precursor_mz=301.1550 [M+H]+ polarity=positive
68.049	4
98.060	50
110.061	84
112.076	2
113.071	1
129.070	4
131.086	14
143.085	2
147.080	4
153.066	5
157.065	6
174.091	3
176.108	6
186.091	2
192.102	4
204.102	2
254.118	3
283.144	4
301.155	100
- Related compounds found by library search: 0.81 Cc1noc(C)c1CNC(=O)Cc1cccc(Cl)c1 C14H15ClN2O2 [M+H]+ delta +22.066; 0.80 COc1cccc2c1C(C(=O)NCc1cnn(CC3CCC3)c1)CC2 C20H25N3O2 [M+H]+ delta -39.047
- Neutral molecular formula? C17H20N2O3
- Assigned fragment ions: 176.108 C11H14NO+; 157.065 C11H9O+; 131.086 C10H11+; 110.061 C6H8NO+; 98.060 C5H8NO+
- SMILES: C(NC(=O)C1(O)CCc2ccccc2C1)c1c(C)noc1C
- Which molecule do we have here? N-[(3,5-dimethyl-1,2-oxazol-4-yl)methyl]-2-hydroxy-1,2,3,4-tetrahydronaphthalene-2-carboxamide
- Which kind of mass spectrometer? Bruker timsTOF Pro 2
- Collision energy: 20 eV
- CCS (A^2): 175.2
